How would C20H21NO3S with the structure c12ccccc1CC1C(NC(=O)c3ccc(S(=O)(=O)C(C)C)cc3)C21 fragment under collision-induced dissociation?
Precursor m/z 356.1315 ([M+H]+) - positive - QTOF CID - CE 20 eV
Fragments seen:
major, > 30 %: 211.043 / 129.070. moderate, 5–30 %: 356.132 / 213.040. minor, ≤ 5 %: 228.070 / 168.996 / 121.029.
Collision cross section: 189.2
